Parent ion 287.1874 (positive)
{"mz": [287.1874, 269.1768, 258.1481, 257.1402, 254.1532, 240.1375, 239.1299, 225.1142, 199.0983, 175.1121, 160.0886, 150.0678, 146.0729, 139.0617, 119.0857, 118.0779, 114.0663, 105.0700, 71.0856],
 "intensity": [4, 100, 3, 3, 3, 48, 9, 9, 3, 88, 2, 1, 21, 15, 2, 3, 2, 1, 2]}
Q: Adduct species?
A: [M+H]+
Q: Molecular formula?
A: C16H22N4O
Q: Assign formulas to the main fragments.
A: 269.1768 C16H21N4+, 239.1299 C14H15N4+, 175.1121 C12H15O+, 146.0729 C10H10O+, 139.0617 C5H7N4O+
Q: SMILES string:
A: C(C)(C)(CC)c1ccc(C(=O)Nc2nc(C)n(C)n2)cc1
Q: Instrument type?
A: Orbitrap ID-X
Q: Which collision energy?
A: NCE 45%
